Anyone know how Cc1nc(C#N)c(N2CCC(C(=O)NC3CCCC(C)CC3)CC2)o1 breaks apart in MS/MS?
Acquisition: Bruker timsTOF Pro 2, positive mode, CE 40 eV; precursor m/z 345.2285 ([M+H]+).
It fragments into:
LARGE (> 30 %): 84.0809, 107.0242, 190.0980, 218.0929
MEDIUM (5–30 %): 69.0702, 79.0291, 82.0653, 109.0400, 112.0758, 121.0763, 136.0502, 147.0920, 148.0869, 162.1029, 193.1089, 235.1193
